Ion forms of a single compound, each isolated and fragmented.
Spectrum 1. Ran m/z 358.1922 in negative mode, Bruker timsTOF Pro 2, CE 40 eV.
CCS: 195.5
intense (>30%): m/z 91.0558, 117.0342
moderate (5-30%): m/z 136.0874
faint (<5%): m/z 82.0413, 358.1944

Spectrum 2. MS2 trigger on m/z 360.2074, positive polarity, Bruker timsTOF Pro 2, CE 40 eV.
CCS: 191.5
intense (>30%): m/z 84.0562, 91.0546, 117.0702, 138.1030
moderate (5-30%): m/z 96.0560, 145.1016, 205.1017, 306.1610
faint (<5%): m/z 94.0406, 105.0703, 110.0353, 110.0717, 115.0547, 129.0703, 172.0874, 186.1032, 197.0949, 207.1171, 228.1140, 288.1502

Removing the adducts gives 359.1995 from 358.1922 as [M-H]-; 359.2001 from 360.2074 as [M+H]+.
{"formula": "C23H25N3O", "fragments": "from the [M-H]- precursor, 136.0874 C7H10N3-; 117.0342 C8H5O-; 91.0558 C7H7-; 82.0413 C3H4N3-", "name": "N-[1-(cyclopropylmethyl)-1H-pyrazol-5-yl]-2,4-diphenylbutanamide", "smiles": "O=C(Nc1ccnn1CC1CC1)C(CCc1ccccc1)c1ccccc1"}
